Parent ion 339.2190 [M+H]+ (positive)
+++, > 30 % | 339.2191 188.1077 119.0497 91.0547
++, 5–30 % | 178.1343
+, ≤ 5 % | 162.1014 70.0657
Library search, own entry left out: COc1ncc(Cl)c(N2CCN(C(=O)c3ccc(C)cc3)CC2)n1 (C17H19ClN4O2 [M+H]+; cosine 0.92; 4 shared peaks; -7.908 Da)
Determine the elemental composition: C20H26N4O
Report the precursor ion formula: C20H27N4O+
Major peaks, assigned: 188.1077 C12H14NO+; 178.1343 C10H16N3+; 119.0497 C8H7O+; 91.0547 C7H7+; 70.0657 C4H8N+
Present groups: amide; benzene ring; piperazine; pyrimidine
Which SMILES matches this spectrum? C1CN(c2cc(C)nc(C(C)C)n2)CCN1C(=O)c1cccc(C)c1
Identify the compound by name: 4-methyl-6-[4-(3-methylbenzoyl)piperazin-1-yl]-2-(propan-2-yl)pyrimidine
Which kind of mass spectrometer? Bruker timsTOF Pro 2
Energy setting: 20/40/60 eV combined
CCS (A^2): 191.4
